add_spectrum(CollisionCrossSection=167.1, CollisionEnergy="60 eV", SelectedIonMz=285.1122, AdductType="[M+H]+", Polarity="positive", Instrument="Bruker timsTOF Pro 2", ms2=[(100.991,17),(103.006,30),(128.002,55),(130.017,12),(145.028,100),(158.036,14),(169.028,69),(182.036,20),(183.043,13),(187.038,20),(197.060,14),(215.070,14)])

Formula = C12H17ClN4O2
Groups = pyrimidine; aryl chloride
Smiles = O1CCC(Nc2ncc(Cl)c(NC3CCOC3)n2)C1
